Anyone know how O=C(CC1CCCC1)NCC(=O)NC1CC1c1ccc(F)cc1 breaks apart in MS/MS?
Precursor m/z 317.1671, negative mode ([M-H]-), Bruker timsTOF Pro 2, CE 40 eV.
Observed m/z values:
Strong, over 30%: [95.0304 [C6H4F-]]
Medium, 5 to 30%: [73.0413 [C2H5N2O-]	207.0943 [C11H12FN2O-]	207.1079]
Ion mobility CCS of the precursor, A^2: 192.5
